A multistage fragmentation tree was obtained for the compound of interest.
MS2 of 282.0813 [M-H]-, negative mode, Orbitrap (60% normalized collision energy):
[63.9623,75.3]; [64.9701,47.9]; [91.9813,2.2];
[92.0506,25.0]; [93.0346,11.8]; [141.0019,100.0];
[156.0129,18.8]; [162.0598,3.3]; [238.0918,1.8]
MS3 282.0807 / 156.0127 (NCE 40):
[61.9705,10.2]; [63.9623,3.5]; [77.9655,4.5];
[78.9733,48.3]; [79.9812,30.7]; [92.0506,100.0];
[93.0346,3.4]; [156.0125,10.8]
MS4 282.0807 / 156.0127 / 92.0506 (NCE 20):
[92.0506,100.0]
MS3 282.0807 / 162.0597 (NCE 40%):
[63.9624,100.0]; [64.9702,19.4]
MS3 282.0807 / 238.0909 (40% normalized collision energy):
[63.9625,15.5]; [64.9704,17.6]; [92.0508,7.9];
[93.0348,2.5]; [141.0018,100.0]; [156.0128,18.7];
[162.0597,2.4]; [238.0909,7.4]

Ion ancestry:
C13H16NO4S-, minus C7H10O2 gives C6H6NO2S-, minus O2S gives C6H6N-
C13H16NO4S-, minus C7H4O2 gives C6H12NO2S-
C13H16NO4S-, minus CO2 gives C12H16NO2S-
Q: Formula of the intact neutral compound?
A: C13H17NO4S
Q: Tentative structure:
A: O=C(O)CC1CCCN(S(=O)(=O)c2ccccc2)C1
